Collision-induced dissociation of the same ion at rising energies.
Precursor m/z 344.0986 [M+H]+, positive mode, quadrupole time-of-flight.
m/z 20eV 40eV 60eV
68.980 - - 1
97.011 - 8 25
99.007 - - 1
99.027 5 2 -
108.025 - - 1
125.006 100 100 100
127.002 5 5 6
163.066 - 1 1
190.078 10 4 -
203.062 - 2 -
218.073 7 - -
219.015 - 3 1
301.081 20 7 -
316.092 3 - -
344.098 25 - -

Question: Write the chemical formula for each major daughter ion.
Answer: 125.006 C6H5OS+; 97.011 C5H5S+
Question: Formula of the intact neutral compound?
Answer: C16H14FN5OS
Question: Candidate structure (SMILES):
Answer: Cc1ccsc1C(=O)Nc1cc(-n2nnnc2C2CC2)ccc1F
